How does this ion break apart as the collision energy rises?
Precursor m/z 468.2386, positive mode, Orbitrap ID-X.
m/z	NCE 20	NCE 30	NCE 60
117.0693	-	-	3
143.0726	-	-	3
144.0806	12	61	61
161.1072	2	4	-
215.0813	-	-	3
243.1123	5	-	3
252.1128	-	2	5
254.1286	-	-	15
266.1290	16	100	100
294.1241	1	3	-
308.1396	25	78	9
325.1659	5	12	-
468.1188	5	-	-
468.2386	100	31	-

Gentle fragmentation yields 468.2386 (C28H30N5O2+) as the main ion, while stronger fragmentation makes 266.1290 (C16H16N3O+) the main ion.
Adduct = [M+H]+
Formula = C28H29N5O2
Smiles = COc1nc2c(c(C)nn2-c2ccccc2)c(C)c1CCC(=O)NCCc1c[nH]c2ccccc12
Name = N-[2-(1H-INDOL-3-YL)ETHYL]-3-{6-METHOXY-3,4-DIMETHYL-1-PHENYL-1H-PYRAZOLO[3,4-B]PYRIDIN-5-YL}PROPANAMIDE
